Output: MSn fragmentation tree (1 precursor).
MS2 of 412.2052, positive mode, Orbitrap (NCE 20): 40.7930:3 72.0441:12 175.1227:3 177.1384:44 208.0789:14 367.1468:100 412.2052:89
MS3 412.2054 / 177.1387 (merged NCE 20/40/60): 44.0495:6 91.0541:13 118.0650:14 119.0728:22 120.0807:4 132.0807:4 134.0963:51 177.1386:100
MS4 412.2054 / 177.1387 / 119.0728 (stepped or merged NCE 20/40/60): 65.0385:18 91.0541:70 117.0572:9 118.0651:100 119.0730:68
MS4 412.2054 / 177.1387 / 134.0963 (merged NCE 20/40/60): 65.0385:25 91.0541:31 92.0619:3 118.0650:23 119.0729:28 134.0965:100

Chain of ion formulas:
C23H30N3O2S+, minus C12H13NO2S gives C11H17N2+, minus C3H8N gives C8H9N+
C23H30N3O2S+, minus C12H13NO2S gives C11H17N2+, minus C2H5N gives C9H12N+
ADDUCT: [M+H]+
FORMULA: C23H29N3O2S
NAME: N,N-DIMETHYL-5-[4-(3-METHYLPHENYL)PIPERAZINE-1-CARBONYL]-4,5,6,7-TETRAHYDRO-1-BENZOTHIOPHENE-2-CARBOXAMIDE
SMILES: C(=O)(c1cc2c(s1)CCC(C(=O)N1CCN(c3cccc(C)c3)CC1)C2)N(C)C
